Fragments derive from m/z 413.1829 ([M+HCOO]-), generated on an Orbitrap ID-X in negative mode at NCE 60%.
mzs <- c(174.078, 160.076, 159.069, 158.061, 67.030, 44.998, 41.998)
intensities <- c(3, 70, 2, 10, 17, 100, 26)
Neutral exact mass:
368.1848
What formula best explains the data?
C20H24N4O3
What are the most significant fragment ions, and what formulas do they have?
160.076 C10H10NO-; 158.061 C10H8NO-; 67.030 C3H3N2-; 41.998 CNO-
Marker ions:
41.998 = cyanate
Proposed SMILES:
O=C1CCc2cc(CC(=O)NC3CC(Cn4cccn4)CC3O)ccc2N1
